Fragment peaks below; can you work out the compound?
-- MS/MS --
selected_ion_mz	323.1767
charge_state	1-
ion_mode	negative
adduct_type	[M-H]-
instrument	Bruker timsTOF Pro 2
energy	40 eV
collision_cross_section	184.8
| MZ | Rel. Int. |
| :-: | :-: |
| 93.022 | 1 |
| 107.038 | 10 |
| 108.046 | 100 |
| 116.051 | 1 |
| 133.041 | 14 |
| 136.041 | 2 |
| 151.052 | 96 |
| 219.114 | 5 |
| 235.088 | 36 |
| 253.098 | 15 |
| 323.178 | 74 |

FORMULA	C20H24N2O2
SMILES	Cc1cc(=O)c(C(=O)NC2c3ccccc3CCC2C(C)C)c[nH]1
